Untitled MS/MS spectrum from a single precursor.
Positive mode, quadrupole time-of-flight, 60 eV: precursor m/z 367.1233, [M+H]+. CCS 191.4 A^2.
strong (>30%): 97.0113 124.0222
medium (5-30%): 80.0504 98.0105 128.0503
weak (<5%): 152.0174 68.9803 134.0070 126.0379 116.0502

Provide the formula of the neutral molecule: C19H18N4O2S. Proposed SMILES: CCNC(=O)c1cc(NC(=O)c2scnc2C2CC2)nc2ccccc12. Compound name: 2-(4-cyclopropyl-1,3-thiazole-5-amido)-N-ethylquinoline-4-carboxamide.
